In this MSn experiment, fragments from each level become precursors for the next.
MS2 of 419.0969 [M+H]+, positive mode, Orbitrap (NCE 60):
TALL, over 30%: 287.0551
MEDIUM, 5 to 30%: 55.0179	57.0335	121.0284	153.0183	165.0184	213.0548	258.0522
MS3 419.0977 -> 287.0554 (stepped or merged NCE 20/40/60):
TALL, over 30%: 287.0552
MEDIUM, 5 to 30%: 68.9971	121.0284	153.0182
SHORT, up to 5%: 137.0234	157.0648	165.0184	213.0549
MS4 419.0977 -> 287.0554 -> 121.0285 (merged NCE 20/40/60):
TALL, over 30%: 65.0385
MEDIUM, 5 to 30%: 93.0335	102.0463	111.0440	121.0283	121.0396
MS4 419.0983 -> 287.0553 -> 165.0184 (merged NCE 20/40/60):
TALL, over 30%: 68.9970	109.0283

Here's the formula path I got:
C20H19O10+ -(C5H8O4)-> C15H11O6+ -(C7H6O2)-> C8H5O4+
1. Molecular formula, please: C20H18O10
2. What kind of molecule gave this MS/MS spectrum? Flavonoid glycosides
3. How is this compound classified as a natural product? Shikimates and Phenylpropanoids / Flavonoids / Flavonols
4. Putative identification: Juglanin
5. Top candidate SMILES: C1(O)C(CO)OC(Oc2c(-c3ccc(O)cc3)oc3cc(O)cc(O)c3c2=O)C1O
6. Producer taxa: Rosa gallica, Polygonum aviculare, Phlebodium decumanum, among others
